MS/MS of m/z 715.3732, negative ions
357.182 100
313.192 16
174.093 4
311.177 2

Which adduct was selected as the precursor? [2M-H]-. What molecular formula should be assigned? C20H26N2O4. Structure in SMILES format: c1cc(N2CCCCC2=O)ccc1C(=O)N1CCCC(CCC(=O)O)C1. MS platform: Bruker timsTOF Pro 2. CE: 60 eV. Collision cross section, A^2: 263.9.
